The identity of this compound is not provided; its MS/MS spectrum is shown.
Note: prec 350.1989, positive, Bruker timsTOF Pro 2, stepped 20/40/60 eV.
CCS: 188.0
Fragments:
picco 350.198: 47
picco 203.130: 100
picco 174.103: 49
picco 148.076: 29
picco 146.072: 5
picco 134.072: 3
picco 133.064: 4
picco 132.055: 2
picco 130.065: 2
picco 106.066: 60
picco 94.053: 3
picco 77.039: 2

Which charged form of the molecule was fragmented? [M+H]+. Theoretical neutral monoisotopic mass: 349.1903. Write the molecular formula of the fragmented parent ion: C20H24N5O+. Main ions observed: 203.130 C11H15N4+, 174.103 C10H12N3+, 148.076 C9H10NO+, 146.072 C8H8N3+, 134.072 C7H8N3+, 133.064 C9H9O+, 106.066 C7H8N+. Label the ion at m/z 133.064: C9H9O+. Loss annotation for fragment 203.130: C9H9NO. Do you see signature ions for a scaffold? 77.039 = phenyl. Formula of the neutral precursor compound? C20H23N5O. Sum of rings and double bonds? 12. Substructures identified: amide; tertiary amine; benzene ring; pyridine; piperidine. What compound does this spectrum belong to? N-{2-[(3-{[1,2,4]triazolo[4,3-a]pyridin-3-yl}piperidin-1-yl)methyl]phenyl}acetamide. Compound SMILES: C1CCN(Cc2ccccc2NC(C)=O)CC1c1nnc2ccccn12.
